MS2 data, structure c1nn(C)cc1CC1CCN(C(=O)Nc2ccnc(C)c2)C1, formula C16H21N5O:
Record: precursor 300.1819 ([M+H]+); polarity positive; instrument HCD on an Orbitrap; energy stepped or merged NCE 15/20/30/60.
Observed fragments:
BIG PEAKS, 30-100%: 135.055 [C7H7N2O+] 166.134 [C9H16N3+] 300.182 [C16H22N5O+]
MID-SIZE PEAKS, 5-30%: 95.060 [C5H7N2+]
SMALL PEAKS, 0-5%: 110.060 [C6H8NO+] 149.107 [C9H13N2+]
